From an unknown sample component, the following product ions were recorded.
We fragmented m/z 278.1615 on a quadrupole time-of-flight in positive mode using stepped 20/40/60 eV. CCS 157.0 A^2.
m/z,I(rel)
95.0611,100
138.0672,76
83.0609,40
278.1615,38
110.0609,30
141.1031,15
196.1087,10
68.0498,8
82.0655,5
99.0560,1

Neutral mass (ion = [M+H]+): 278.1615 - 1.0073 = 277.1542 Da.
Tolerance 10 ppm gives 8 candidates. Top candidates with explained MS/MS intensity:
C13H19N5O2 +1.3 ppm, 100%
C10H20FN5O3 -2.9 ppm, 100%
C11H24N3O3P -4.7 ppm, 97%
Result: C13H19N5O2 (+1.3 ppm, RDBE 7). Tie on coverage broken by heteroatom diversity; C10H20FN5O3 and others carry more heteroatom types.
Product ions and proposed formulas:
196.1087 C9H14N3O2+, loss of C4H6N2
141.1031 C7H13N2O+, loss of C6H7N3O
138.0672 C6H8N3O+, loss of C7H12N2O
110.0609 C6H8NO+, loss of C7H12N4O
95.0611 C5H7N2+, loss of C8H13N3O2
83.0609 C4H7N2+, loss of C9H13N3O2
82.0655 C5H8N+, loss of C8H12N4O2
68.0498 C4H6N+, loss of C9H14N4O2
Annotated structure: 3-[(3,5-dimethyl-1,2-oxazol-4-yl)methyl]-3-methyl-1-[(1-methyl-1H-pyrazol-4-yl)methyl]urea (C13H19N5O2), Cc1noc(C)c1CN(C)C(=O)NCc1cnn(C)c1
